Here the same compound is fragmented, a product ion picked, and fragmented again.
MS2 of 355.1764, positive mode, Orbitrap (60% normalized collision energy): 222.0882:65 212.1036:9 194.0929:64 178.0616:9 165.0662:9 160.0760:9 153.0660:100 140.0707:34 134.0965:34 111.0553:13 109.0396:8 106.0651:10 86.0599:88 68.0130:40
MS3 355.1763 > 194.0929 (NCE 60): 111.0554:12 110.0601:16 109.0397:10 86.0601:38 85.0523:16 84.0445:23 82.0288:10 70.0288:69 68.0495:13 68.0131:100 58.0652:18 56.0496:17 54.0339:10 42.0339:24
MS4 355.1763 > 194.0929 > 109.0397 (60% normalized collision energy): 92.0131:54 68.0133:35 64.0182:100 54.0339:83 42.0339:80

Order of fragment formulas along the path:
C19H23N4O3+ -(C10H11NO)-> C9H12N3O2+ -(C4H7NO)-> C5H5N2O+
{"adduct": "[M+H]+", "formula": "C19H22N4O3", "smiles": "CC1Cc2ccccc2N1C(=O)Cc1nc(=O)cc(N2CCOCC2)[nH]1"}
